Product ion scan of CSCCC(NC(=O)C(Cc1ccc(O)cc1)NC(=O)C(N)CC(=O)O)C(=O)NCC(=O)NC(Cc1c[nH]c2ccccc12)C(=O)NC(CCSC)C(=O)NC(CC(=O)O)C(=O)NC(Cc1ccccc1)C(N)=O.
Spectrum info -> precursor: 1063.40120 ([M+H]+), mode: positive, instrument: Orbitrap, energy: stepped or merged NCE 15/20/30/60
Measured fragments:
(56.04955 30) (61.01079 32)[C2H5S+] (85.03989 37)[C3H5N2O+] (91.05444 43)[C7H7+] (104.05304 42) (107.04948 21)[C7H7O+] (120.08122 28)[C8H10N+] (130.06543 53)[C9H8N+] (132.08110 75)[C9H10N+] (136.07614 95)[C8H10NO+] (146.06046 48)[C9H8NO+] (159.09211 100)[C10H11N2+] (169.07671 27) (170.06113 27) (187.08762 31) (251.10393 41)
